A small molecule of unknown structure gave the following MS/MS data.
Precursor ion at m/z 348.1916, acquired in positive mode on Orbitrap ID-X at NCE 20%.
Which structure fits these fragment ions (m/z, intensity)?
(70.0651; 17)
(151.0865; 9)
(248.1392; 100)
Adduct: [M+H]+
Formula: C18H25N3O4
Smiles: CC(C)(C)OC(=O)N1CCCC1C(=O)N1CC(Oc2cccnc2)C1
